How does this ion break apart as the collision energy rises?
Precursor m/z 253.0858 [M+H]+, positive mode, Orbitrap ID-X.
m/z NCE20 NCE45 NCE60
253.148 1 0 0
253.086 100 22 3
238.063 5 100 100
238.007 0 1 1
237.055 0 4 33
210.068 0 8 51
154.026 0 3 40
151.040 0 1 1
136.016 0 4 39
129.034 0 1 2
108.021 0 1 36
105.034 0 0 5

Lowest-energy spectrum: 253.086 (C16H13O3+) on top. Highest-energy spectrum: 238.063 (C15H10O3+) on top.
1. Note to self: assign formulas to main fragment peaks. 238.063 C15H10O3+; 237.055 C15H9O3+; 210.068 C14H10O2+
2. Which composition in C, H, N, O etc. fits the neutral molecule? C16H12O3
3. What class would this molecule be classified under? Phenylpropanoids and polyketides > Flavonoids > O-methylated flavonoids
4. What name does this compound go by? 5-Methoxyflavone
5. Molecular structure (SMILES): COc1cccc2oc(-c3ccccc3)cc(=O)c12
